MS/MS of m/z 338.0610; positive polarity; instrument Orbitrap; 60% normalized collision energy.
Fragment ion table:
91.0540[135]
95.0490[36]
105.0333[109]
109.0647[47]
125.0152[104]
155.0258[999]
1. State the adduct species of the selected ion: [M+H]+
2. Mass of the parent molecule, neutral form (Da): 337.0539
3. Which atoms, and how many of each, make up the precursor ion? C16H17ClNO3S+
4. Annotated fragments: 155.0258 C8H8ClO+; 125.0152 C7H6Cl+; 109.0647 C7H9O+; 105.0333 C7H5O+; 95.0490 C6H7O+; 91.0540 C7H7+
5. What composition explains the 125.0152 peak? C7H6Cl+
6. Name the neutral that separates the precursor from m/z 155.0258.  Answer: C8H9NO2S
7. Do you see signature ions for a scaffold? 125.0152 = chlorobenzyl; 91.0540 = benzyl/tropylium
8. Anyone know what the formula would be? C16H16ClNO3S
9. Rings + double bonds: 9
10. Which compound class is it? Organic acids and derivatives > Carboxylic acids and derivatives > Amino acids, peptides, and analogues
11. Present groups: ester; methoxy; tertiary amine; thioether; benzene ring; aryl chloride
12. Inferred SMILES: COC(=O)C(c1ccccc1Cl)N1CCC2SC(=O)C=C2C1
13. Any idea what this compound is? clopidogrel thiolactone
